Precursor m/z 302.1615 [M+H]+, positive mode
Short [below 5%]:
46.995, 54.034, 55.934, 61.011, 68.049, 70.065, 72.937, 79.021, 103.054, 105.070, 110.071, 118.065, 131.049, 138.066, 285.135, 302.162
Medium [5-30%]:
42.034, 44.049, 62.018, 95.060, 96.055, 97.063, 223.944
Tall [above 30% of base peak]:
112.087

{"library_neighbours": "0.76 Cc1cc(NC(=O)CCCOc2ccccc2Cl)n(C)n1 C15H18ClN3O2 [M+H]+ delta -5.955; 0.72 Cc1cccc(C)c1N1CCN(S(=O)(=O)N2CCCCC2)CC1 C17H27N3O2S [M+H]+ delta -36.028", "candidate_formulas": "C15H19N5O2 (+1.2 ppm), C10H22F3N5S (-1.9 ppm), C12H20FN5O3 (-2.6 ppm), C10H20ClN9 (+4.0 ppm); 11 CHNOPSFCl formulas within 5 ppm", "formula": "C15H19N5O2", "fragments": "112.087 C5H10N3+; 110.071 C5H8N3+; 97.063 C4H7N3+; 96.055 C4H6N3+; 95.060 C5H7N2+; 54.034 C3H4N+; 44.049 C2H6N+; 42.034 C2H4N+", "smiles": "Cc1cn(C)nc1NC(=O)NCCc1cccc(C(N)=O)c1", "instrument": "Orbitrap ID-X, MSn scans merged into one pseudo-MS2", "collision_energy": "NCE 15/20/40/60 merged"}
